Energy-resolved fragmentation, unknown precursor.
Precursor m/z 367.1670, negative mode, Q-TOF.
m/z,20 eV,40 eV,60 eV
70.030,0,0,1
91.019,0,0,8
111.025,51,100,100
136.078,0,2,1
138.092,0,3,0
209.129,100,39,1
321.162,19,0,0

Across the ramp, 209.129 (C11H17N2O2-) is the base peak at the low end and 111.025 (C6H4FO-) at the high end.
Adduct: [M+HCOO]-
Formula: C17H23FN2O3
Smiles: CCNC(=O)C1(NC(=O)CCOc2ccc(F)cc2)CCCC1
Name: N-ethyl-1-[3-(4-fluorophenoxy)propanamido]cyclopentane-1-carboxamide
